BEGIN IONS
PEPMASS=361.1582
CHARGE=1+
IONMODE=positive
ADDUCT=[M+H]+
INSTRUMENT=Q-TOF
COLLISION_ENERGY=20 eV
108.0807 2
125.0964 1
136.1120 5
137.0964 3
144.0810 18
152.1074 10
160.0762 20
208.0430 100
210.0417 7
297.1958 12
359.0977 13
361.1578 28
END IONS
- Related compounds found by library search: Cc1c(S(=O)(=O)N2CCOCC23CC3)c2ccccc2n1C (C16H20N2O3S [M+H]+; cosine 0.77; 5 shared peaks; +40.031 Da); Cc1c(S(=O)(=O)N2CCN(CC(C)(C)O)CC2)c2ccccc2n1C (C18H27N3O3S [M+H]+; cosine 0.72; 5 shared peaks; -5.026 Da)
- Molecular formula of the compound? C19H24N2O3S
- Elucidated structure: c12ccccc1n(C)c(C)c2S(=O)(=O)N1CC2(CCCO2)C1C1CC1
